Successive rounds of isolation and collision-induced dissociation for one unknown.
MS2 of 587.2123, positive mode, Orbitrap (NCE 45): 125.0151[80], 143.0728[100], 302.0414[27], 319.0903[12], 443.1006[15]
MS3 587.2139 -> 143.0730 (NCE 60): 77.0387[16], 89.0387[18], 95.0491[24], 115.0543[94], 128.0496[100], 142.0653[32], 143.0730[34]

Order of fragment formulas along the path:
C34H36ClN2O3S+ -(C24H27ClNO3S)-> C10H9N+
Q: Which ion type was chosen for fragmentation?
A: [M+H]+
Q: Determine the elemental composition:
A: C34H35ClN2O3S
Q: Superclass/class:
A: Organoheterocyclic compounds / Quinolines and derivatives
Q: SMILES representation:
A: c1cc(Cl)ccc1Cn1c(CC(C)(C)C(=O)O)c(SC(C)(C)C)c2cc(OCc3ccc4ccccc4n3)ccc21
Q: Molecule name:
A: Quiflapon
